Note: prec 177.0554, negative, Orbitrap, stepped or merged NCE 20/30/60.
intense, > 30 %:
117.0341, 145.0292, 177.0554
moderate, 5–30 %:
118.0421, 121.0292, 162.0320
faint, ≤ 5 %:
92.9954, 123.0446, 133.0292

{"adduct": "[M-H]-", "formula": "C10H10O3", "groups": "ester, phenol, methoxy, benzene ring", "name": "Methyl 4-hydroxycinnamate", "smiles": "COC(=O)C=Cc1ccc(O)cc1", "reported_from": "Plumeria obtusa, Phellodendron chinense, Phellodendron amurense and others"}
